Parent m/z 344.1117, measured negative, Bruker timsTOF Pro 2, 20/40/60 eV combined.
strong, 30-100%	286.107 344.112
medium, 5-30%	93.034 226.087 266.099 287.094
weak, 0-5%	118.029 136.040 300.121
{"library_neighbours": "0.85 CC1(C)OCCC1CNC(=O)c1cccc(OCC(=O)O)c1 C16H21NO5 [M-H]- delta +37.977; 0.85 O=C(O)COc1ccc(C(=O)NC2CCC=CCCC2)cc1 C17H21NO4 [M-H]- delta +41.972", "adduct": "[M-H]-", "neutral_mass": "345.1188", "candidate_formulas": "C16H18F3NO4 (+0.5 ppm), C12H23ClF2N3O2P (+1.5 ppm), C14H16ClN9 (-7.9 ppm); 69 CHNOPSFCl formulas within 10 ppm", "formula": "C16H18F3NO4", "fragments": "300.121 C15H17F3NO2-; 286.107 C14H15F3NO2-; 266.099 C14H14F2NO2-; 226.087 C14H12NO2-; 118.029 C7H4NO-; 93.034 C6H5O-", "smiles": "C1CCCC(NC(=O)c2cccc(OCC(=O)O)c2)C1C(F)(F)F"}
